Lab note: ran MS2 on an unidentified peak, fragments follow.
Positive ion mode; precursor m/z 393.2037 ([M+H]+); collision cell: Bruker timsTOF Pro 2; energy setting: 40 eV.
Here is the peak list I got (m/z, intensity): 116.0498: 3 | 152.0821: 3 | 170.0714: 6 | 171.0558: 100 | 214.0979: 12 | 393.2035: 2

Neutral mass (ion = [M+H]+): 393.2037 - 1.0073 = 392.1964 Da.
Of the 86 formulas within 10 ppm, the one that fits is C21H24N6O2 (+0.9 ppm, RDBE 13).
MS2 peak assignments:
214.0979 C12H12N3O+, loss of C9H13N3O
171.0558 C10H7N2O+, loss of C11H18N4O
170.0714 C10H8N3+, loss of C11H17N3O2
Pieces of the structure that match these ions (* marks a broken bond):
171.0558 *C(=O)c1ccn(-c2ccccc2)n1
Structure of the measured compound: 4-ethoxy-6-methyl-2-[4-(1-phenyl-1H-pyrazole-3-carbonyl)piperazin-1-yl]pyrimidine, C21H24N6O2, CCOc1cc(C)nc(N2CCN(C(=O)c3ccn(-c4ccccc4)n3)CC2)n1.
